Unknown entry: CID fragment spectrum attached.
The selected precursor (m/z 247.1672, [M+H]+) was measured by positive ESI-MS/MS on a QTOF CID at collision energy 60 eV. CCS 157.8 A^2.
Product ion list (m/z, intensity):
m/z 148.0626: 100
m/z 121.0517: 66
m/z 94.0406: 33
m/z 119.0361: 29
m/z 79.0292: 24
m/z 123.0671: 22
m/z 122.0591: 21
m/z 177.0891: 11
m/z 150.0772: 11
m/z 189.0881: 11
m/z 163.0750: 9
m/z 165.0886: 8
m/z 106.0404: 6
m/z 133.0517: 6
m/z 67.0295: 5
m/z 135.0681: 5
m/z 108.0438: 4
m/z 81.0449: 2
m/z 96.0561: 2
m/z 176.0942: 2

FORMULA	C12H18N6
SMILES	CC1CCCCN1c1nc(N)nc2c1cnn2C
NAME	1-methyl-4-(2-methylpiperidin-1-yl)-1H-pyrazolo[3,4-d]pyrimidin-6-amine
